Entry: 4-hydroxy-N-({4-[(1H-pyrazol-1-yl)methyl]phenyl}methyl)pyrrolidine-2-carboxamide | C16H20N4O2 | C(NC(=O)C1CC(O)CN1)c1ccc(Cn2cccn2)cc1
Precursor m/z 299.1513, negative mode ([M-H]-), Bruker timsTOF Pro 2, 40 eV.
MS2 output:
dominant at m/z 67.0305 [C3H3N2-]; 118.0661 [C8H8N-].
intermediate at m/z 129.0665 [C5H9N2O2-]; 146.0609 [C9H8NO-]; 187.0869 [C11H11N2O-].
minor at m/z 84.0435 [C4H6NO-]; 172.0772 [C11H10NO-].
CCS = 180.2
